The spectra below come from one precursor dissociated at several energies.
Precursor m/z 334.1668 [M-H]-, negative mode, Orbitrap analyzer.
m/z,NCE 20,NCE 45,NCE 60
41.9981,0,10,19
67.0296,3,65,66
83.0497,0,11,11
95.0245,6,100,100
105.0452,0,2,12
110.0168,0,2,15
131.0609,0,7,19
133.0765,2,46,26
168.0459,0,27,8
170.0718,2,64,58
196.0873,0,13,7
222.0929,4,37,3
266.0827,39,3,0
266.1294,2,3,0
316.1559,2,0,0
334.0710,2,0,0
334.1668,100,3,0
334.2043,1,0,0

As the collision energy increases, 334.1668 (C19H20N5O-) gives way to 95.0245 (C4H3N2O-) as the dominant ion.
Q: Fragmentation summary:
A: 196.0873 C12H10N3-, 170.0718 C10H8N3-, 133.0765 C8H9N2-, 95.0245 C4H3N2O-
Q: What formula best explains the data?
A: C19H21N5O
Q: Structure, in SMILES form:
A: C1CC(C(O)c2ncc[nH]2)CCN1c1cnc(-c2ccccc2)cn1
